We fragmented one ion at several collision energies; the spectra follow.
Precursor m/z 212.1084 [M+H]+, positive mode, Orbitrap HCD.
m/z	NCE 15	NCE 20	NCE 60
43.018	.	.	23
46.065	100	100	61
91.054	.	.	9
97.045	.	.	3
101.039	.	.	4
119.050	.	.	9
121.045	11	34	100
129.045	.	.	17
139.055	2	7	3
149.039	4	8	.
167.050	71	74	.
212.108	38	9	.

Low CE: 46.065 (C2H8N+) most intense. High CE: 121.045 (C8H6F+) most intense.
{"fragments": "167.050 C9H8FO2+; 121.045 C8H6F+; 46.065 C2H8N+; 43.018 C2H3O+", "formula": "C11H14FNO2", "smiles": "CN(C)C(C)(C(=O)O)c1ccc(F)cc1"}
